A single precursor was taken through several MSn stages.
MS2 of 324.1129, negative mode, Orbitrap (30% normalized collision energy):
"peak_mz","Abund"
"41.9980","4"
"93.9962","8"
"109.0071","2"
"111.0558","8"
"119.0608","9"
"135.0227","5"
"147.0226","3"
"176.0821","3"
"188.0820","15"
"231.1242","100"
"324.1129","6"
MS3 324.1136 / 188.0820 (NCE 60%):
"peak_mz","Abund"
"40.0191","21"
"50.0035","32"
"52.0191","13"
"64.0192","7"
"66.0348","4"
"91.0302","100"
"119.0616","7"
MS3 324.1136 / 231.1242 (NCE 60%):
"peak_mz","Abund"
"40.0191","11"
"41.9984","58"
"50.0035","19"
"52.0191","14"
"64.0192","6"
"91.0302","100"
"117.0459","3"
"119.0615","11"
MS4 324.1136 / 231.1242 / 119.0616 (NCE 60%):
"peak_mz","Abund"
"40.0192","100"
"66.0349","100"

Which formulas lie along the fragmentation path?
C13H18N5O3S-, minus CH3NO2S gives C12H15N4O-, minus C5H8N2O gives C7H7N2-
By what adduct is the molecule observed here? [M-H]-
Which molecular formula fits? C13H19N5O3S
In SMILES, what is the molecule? CNS(=O)(=O)N1CCN(C(=O)c2ccnc(C3CC3)n2)CC1
